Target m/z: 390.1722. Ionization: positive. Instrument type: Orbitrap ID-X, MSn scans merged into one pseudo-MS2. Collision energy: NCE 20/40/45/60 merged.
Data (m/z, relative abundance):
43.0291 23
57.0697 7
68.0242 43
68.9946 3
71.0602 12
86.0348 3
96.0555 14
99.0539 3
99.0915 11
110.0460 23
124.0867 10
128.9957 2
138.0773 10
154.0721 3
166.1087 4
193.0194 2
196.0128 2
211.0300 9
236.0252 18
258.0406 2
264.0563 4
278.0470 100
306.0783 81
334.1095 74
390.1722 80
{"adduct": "[M+H]+", "candidate_formulas": "C14H21F6N5O (-0.3 ppm), C18H29Cl2N3O2 (+3.2 ppm), C12H29FN5O4PS (-3.3 ppm); 44 CHNOPSFCl formulas within 5 ppm", "formula": "C14H21F6N5O", "fragments": "334.1095 C10H14F6N5O+; 306.0783 C8H10F6N5O+; 166.1087 C7H12N5+; 57.0697 C4H9+", "diagnostic_ions": "57.0697 = butyl cation", "smiles": "CCC(C)Nc1nc(OC(C(F)(F)F)C(F)(F)F)nc(N(CC)CC)n1"}
